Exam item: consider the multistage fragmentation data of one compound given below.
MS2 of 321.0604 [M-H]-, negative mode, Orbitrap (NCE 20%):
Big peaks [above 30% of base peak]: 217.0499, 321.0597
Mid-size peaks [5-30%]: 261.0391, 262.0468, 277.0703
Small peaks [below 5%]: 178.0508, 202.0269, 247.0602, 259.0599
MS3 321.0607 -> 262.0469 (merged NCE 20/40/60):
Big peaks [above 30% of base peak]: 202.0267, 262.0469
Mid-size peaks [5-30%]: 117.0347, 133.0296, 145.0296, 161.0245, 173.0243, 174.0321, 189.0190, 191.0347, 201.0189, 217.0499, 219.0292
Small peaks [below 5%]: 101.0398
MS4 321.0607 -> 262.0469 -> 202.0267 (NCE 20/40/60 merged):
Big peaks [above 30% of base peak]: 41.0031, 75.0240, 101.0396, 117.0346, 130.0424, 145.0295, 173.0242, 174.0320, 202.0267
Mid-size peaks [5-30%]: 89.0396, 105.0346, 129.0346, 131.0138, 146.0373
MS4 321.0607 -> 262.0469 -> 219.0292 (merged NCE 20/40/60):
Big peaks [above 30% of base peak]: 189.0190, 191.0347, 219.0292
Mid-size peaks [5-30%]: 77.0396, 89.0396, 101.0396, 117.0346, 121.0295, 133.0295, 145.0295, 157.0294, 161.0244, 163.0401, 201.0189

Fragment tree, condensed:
C15H13O8- -(C2H3O2)-> C13H10O6- -(C2H4O2)-> C11H6O4-
C15H13O8- -(C2H3O2)-> C13H10O6- -(C2H3O)-> C11H7O5-
Formula	C15H14O8
Smiles	COC(=O)c1c(O)c(O)cc2oc3c(c(=O)c12)COC(C)(O)C3
